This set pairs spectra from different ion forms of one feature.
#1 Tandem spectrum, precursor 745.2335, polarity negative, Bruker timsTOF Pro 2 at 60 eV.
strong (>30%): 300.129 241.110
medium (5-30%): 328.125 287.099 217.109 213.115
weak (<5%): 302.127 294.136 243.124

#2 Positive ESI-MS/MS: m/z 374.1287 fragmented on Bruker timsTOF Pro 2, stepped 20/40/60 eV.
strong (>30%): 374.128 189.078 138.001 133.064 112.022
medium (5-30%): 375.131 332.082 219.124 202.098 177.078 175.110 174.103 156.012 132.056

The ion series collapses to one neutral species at 373.1204 from 745.2335 as [2M-H]-; 373.1214 from 374.1287 as [M+H]+.
1. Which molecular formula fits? C17H19N5O3S
2. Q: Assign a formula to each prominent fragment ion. from the [2M-H]- precursor, 328.125 C16H18N5OS-; 300.129 C15H18N5S-; 217.109 C11H13N4O-; 213.115 C12H13N4-
3. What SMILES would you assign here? Cc1cc(C(=O)NCCc2nc(C(=O)O)cs2)c2cnn(C(C)C)c2n1
